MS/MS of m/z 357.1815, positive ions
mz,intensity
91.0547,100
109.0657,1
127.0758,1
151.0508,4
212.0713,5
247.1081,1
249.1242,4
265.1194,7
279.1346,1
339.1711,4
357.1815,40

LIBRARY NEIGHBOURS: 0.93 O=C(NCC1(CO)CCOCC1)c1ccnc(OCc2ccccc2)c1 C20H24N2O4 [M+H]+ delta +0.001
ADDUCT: [M+H]+
CANDIDATE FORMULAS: C13H21F5N6 (-1.6 ppm), C20H24N2O4 (+1.7 ppm), C14H26F2N2O6 (-4.7 ppm), C13H29FN4O2S2 (+7.4 ppm), C16H20N8O2 (+9.3 ppm); 61 CHNOPSFCl formulas within 10 ppm
FORMULA: C20H24N2O4
DIAGNOSTIC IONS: 91.0547 = benzyl/tropylium
SMILES: O=C(NCC1(CCO)CCOC1)c1ccnc(OCc2ccccc2)c1
INSTRUMENT: Bruker timsTOF Pro 2
COLLISION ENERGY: 20 eV
CCS: 189.7
